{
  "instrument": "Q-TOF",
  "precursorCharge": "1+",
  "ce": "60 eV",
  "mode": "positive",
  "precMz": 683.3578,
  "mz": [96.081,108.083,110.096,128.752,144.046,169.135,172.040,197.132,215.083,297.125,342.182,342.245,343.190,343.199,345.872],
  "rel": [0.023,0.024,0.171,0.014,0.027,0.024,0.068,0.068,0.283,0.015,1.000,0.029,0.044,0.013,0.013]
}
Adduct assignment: [2M+H]+
Empirical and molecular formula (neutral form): C19H23N3O3
Any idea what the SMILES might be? CCN1CCC2OCCN(C(=O)c3ocnc3-c3ccccc3)C2C1
